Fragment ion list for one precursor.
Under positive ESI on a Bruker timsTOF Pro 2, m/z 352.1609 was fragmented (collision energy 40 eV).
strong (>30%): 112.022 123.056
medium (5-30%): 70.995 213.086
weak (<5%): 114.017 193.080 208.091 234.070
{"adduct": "[M+H]+", "formula": "C16H22FN5OS", "smiles": "C1(F)CC(CNC(=O)c2cn(C)nc2C)N(Cc2csc(C)n2)C1"}
